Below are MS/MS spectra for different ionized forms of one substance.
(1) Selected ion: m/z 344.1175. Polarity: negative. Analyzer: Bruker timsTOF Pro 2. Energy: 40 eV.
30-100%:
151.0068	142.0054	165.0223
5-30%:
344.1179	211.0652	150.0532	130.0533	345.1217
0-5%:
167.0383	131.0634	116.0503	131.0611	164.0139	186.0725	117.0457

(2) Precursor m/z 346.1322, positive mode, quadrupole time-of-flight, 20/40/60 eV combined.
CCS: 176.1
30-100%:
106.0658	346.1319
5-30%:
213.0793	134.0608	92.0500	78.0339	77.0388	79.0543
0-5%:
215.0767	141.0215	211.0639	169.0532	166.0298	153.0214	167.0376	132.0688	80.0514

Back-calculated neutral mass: 345.1248 from 344.1175 as [M-H]-, 345.1249 from 346.1322 as [M+H]+.
{"formula": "C18H20ClN3O2", "fragments": "from the [M-H]- precursor, 211.0652 C10H12ClN2O-; 167.0383 C8H8ClN2-; 165.0223 C8H6ClN2-; 151.0068 C7H4ClN2-; 130.0533 C8H6N2-", "smiles": "O=C(CCc1cccnc1)Nc1cccc(Cl)c1N1CCOCC1"}
